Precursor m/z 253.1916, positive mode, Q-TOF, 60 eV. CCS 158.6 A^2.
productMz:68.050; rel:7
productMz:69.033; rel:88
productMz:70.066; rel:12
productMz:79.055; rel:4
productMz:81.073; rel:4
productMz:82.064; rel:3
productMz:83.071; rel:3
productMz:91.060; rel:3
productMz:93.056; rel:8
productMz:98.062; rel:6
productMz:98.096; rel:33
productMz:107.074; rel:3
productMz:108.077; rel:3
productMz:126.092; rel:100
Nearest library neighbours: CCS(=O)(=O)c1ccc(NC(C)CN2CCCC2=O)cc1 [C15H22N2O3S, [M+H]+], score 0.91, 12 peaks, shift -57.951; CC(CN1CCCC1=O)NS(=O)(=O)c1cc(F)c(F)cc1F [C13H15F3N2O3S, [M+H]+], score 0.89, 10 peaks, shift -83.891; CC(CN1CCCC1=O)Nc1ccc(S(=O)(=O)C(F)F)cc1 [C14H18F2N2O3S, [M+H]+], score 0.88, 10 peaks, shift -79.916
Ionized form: [M+H-H2O]+
Formulas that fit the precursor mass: C14H26N2O3 (+2.0 ppm), C12H23FN6 (-7.2 ppm), C7H23FN8O2 (+7.7 ppm); 4 CHNOPSFCl formulas within 10 ppm
Elemental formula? C14H26N2O3
Proposed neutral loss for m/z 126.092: C7H13NO
Sum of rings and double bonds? 3
Best-matching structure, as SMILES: CCC(C(=O)NC(CO)CC(C)C)N1CCCC1=O
